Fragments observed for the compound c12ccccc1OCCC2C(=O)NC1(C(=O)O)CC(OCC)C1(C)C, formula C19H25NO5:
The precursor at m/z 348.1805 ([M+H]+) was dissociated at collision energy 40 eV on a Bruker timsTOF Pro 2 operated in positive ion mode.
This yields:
79.055:4 96.082:12 97.066:5 105.071:33 114.092:11 125.061:3 133.066:100 142.124:39
CCS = 176.7
